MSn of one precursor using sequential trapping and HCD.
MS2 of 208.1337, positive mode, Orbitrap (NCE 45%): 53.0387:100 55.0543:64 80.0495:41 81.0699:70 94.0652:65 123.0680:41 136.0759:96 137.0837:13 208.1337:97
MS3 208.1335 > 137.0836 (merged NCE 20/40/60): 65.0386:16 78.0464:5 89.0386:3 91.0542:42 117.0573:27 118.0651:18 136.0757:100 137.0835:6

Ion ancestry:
C12H18NO2+ -(C4H7O)-> C8H11NO+
What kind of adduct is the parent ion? [M+H]+
Best-fit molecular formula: C12H17NO2
What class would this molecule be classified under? Organoheterocyclic compounds > Pyridines and derivatives > Hydropyridines
Deduced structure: C1CCCC(c2cc(C)cc(=O)n2O)C1
Name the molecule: Ciclopirox
